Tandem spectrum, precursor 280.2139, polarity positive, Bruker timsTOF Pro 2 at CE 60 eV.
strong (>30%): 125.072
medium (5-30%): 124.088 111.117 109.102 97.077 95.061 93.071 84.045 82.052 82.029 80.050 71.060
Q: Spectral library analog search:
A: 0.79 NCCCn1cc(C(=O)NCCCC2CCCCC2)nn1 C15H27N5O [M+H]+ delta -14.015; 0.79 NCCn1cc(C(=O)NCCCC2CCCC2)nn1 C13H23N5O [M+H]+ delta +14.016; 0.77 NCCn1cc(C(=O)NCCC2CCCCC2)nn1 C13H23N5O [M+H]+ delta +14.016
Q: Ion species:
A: [M+H]+
Q: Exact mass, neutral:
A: 279.2059
Q: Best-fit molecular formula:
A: C14H25N5O
Q: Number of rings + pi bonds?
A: 5
Q: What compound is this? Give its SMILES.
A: NCCCn1cc(C(=O)NCCC2CCCCC2)nn1
